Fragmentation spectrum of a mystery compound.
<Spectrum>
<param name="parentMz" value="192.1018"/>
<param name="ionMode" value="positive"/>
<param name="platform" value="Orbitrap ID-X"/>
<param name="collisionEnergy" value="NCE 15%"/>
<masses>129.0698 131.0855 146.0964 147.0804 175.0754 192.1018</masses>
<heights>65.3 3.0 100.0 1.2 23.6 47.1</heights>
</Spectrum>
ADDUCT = [M+H]+
NEUTRAL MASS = 191.0946
PRECURSOR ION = C11H14NO2+
FRAGMENTS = 175.0754 C11H11O2+, 146.0964 C10H12N+, 129.0698 C10H9+
NEUTRAL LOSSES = H3N (ammonia) to 175.0754; CH2O2 (formic acid (or H2O + CO)) to 146.0964
FORMULA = C11H13NO2
RDBE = 6
GROUPS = carboxylic acid, primary amine, benzene ring
SMILES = NC1(C(=O)O)CCc2ccccc2C1
NAME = 2-Aminotetralin-2-carboxylic acid
